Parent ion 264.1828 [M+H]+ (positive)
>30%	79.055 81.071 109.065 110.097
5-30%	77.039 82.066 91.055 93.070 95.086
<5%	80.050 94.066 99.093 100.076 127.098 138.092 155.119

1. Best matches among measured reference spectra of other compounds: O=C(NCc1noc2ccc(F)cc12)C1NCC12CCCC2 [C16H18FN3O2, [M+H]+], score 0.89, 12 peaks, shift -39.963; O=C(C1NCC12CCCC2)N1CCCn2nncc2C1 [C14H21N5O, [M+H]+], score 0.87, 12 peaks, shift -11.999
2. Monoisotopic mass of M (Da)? 263.1746
3. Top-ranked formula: C13H21N5O
4. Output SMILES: CCn1cc(CNC(=O)C2NCC23CCCC3)nn1
5. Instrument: Bruker timsTOF Pro 2
6. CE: 40 eV
